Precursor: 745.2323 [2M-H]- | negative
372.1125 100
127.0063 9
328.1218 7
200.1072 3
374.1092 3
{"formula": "C19H20ClN3O3", "precursor_ion": "C38H39Cl2N6O6-", "rdbe": "11", "groups": "carboxylic acid; amide; benzene ring; pyridine; piperidine; aryl chloride", "smiles": "O=C(O)c1cccc(CNC(=O)C2CCN(c3ccc(Cl)cn3)CC2)c1", "name": "3-({[1-(5-chloropyridin-2-yl)piperidin-4-yl]formamido}methyl)benzoic acid", "instrument": "Bruker timsTOF Pro 2", "collision_energy": "20/40/60 eV combined", "ccs": "277.4"}
